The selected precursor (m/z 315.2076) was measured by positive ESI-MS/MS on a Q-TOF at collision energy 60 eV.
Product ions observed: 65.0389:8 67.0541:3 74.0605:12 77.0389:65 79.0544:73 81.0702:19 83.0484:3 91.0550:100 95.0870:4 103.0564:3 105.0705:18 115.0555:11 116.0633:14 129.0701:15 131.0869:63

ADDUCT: [M+H]+
FORMULA: C19H26N2O2
SMILES: O=C(NCc1ccc2c(c1)CCC2)NC1CCOC(C2CC2)C1
